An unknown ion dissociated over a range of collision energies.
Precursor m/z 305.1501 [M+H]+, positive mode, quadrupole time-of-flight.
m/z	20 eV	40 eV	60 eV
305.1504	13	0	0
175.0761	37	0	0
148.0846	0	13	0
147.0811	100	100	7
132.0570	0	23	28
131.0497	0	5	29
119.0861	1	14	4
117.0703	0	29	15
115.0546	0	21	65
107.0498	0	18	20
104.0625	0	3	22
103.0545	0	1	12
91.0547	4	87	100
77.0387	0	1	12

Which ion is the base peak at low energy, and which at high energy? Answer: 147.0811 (C10H11O+) and 91.0547 (C7H7+), respectively.
Fragments: 175.0761 C11H11O2+; 147.0811 C10H11O+; 132.0570 C9H8O+; 131.0497 C9H7O+; 119.0861 C9H11+; 117.0703 C9H9+; 115.0546 C9H7+; 107.0498 C7H7O+
Formula: C16H20N2O4
Smiles: COc1cccc(C2(C(=O)N3CCOC(C(N)=O)C3)CC2)c1
